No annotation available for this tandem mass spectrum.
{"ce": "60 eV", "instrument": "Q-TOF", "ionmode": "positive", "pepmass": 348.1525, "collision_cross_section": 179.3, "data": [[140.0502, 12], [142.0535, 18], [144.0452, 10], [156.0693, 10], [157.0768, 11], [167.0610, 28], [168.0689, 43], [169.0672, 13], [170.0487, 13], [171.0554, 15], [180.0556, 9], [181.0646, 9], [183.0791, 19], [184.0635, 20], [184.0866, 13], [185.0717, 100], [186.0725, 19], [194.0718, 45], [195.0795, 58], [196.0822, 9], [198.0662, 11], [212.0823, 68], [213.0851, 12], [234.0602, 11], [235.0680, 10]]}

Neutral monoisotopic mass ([M+H]+): 348.1525 - 1.0073 = 347.1452 Da
Formula: C18H19F2N3O2, +2.0 ppm, RDBE 10 (one of 62 candidates at 10 ppm).
Fragment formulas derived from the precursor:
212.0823 C12H10N3O+, loss of C6H10F2O
198.0662 C11H8N3O+, loss of C7H12F2O
194.0718 C12H8N3+, loss of C6H12F2O2
184.0866 C11H10N3+, loss of C7H10F2O2
171.0554 C10H7N2O+, loss of C8H13F2NO
Annotation: CC(C)C1CN(c2c(C#N)cnc3ccc(OC(F)F)cc23)CCO1, C18H19F2N3O2
